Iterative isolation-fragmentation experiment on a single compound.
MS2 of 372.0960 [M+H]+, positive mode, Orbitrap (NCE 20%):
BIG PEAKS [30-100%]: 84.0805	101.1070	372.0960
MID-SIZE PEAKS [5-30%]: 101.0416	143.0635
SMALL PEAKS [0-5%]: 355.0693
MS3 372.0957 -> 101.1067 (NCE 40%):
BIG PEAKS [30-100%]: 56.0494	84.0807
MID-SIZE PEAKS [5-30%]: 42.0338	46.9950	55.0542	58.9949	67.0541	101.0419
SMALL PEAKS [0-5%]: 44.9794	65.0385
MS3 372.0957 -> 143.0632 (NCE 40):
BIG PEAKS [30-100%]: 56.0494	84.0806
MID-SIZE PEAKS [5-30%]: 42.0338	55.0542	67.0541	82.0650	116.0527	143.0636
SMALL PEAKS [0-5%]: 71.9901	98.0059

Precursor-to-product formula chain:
C14H16F6N3S+ -(C9H3F6NS)-> C5H13N2+
C14H16F6N3S+ -(C8H5F6N)-> C6H11N2S+
- Give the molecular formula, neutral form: C14H15F6N3S
- Best-matching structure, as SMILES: FC(F)(F)c1cc(NC(=S)NCC2CCCN2)cc(C(F)(F)F)c1
